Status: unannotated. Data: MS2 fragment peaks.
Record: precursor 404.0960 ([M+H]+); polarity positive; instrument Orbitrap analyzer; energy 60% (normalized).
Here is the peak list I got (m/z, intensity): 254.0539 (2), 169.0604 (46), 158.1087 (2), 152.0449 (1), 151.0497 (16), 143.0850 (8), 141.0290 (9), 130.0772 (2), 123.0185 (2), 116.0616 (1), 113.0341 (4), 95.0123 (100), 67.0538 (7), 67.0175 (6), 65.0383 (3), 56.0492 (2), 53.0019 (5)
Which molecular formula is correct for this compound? C19H22BrN3O2
What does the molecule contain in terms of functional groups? amide; benzene ring; piperidine; aryl bromide
Top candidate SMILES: c1(C(=O)N2CCC(C)(c3ccc(Br)cc3)CC2)ccc(=O)n(CC)n1
